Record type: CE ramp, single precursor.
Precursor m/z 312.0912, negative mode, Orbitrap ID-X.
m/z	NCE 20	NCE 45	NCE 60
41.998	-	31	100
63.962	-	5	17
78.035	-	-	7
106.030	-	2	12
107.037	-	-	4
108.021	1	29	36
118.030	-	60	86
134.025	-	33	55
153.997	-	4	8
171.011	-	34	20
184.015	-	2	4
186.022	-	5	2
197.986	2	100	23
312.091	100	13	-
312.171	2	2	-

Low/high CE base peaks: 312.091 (C14H18NO5S-) / 41.998 (CNO-).
1. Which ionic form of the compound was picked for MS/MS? [M-H]-
2. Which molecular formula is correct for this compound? C14H19NO5S
3. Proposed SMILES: COc1ccc(S(=O)(=O)NC(=O)C(C)OCC2CC2)cc1
